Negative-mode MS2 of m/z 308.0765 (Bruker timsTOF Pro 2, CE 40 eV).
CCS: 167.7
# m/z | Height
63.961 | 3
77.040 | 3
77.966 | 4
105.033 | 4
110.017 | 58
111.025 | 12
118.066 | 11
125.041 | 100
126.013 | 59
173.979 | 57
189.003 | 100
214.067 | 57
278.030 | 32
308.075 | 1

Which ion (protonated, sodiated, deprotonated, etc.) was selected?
[M-H]-
Identify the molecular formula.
C15H16FNO3S
Best-matching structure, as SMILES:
COc1cc(S(=O)(=O)NC(C)c2ccccc2)ccc1F
